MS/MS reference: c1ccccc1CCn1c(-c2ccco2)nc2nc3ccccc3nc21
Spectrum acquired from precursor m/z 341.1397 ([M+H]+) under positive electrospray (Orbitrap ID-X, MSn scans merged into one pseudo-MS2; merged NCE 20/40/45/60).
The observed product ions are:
- 30-100%: 341.140, 237.077, 105.070
- 5-30%: 103.054, 95.049, 79.054, 77.038, 51.023
